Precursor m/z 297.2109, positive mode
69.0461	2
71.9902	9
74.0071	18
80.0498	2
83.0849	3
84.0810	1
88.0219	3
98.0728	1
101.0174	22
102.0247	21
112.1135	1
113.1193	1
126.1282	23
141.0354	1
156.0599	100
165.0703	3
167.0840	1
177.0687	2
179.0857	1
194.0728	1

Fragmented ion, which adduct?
[M+H]+
What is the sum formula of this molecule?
C15H28N4S
Write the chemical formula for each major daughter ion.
156.0599 C6H10N3S+, 126.1282 C8H16N+, 101.0174 C3H5N2S+
Does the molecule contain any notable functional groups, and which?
tertiary amine
Propose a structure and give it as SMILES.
C1CCCCCN1CCN(c1nc(CC)ns1)C(C)C
What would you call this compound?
N-[2-(azepan-1-yl)ethyl]-3-ethyl-N-(propan-2-yl)-1,2,4-thiadiazol-5-amine
Which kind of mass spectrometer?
Bruker timsTOF Pro 2
Energy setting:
60 eV
Collision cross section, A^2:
170.4
